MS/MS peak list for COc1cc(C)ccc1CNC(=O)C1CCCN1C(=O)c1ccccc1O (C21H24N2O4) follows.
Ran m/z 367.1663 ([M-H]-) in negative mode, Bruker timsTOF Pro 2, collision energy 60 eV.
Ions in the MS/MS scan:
93.0347 / 59 C6H5O- | 114.0547 / 100 | 114.0657 / 18 | 132.0464 / 18 C8H6NO- | 134.0601 / 45 C8H8NO- | 144.0470 / 22 C9H6NO- | 215.0833 / 22 C12H11N2O2- | 237.0800 / 19
Ion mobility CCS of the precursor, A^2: 188.9
